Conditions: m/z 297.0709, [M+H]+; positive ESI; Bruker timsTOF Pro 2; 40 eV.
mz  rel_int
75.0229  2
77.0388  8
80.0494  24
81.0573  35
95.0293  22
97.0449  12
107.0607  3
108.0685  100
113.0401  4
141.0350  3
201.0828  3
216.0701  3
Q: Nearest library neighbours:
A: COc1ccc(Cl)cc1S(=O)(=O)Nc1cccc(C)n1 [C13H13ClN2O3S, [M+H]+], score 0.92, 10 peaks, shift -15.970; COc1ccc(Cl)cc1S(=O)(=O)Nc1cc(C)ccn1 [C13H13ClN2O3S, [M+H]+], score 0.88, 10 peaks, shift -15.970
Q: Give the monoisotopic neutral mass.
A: 296.0631
Q: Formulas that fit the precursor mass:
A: C13H10F6O (+0.1 ppm), C13H13FN2O3S (+1.8 ppm), C10H14F2N2O4S (-2.1 ppm), C8H17ClN6S2 (-2.8 ppm), C18H10F2O2 (-4.3 ppm); 59 CHNOPSFCl formulas within 10 ppm
Q: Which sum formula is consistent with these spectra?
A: C13H13FN2O3S
Q: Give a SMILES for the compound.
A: COc1ccc(F)cc1S(=O)(=O)Nc1cccc(C)n1
Q: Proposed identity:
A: 5-fluoro-2-methoxy-N-(6-methylpyridin-2-yl)benzene-1-sulfonamide
